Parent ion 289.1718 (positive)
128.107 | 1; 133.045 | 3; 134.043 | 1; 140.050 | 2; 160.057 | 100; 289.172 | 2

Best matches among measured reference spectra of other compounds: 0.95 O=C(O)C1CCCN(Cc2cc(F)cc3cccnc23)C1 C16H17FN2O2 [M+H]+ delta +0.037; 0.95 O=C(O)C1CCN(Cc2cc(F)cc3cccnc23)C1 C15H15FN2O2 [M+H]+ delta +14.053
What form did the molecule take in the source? [M+H]+
Molecule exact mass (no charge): 288.1638
Deduce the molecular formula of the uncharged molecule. C17H21FN2O
Give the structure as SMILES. c12ncccc1cc(F)cc2CN1CCC(CO)CC1C
Instrument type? Bruker timsTOF Pro 2
CE: 40 eV
Collision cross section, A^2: 164.2
